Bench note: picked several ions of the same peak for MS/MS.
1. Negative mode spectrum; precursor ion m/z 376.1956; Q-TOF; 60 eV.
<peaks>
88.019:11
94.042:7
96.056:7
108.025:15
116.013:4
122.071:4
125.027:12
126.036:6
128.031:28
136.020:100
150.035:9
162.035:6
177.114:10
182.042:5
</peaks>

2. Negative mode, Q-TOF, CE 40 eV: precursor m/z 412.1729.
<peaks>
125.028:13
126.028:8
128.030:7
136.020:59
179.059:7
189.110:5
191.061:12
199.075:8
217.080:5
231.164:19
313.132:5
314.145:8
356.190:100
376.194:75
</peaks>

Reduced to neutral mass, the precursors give 377.2029 from 376.1956 as [M-H]-, 377.2035 from 412.1729 as [M+Cl]-.
- Formula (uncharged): C19H25F2N5O
- Formula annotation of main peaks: from the [M+Cl]- precursor, 376.194 C19H24F2N5O-; 356.190 C19H23FN5O-; 136.020 C7H3FNO-
- Top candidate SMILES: n1(C(C)C)cnnc1C1CCCN(C(C)C(=O)Nc2cc(F)ccc2F)C1
